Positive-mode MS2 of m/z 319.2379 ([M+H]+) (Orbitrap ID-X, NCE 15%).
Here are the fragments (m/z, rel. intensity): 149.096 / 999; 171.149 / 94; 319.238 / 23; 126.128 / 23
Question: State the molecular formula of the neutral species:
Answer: C19H30N2O2
Question: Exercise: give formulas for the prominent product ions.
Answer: 171.149 C9H19N2O+, 149.096 C10H13O+
Question: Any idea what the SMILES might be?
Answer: C1CCCCC1CC(N)C(=O)NC(C)c1cc(C)ccc1OC
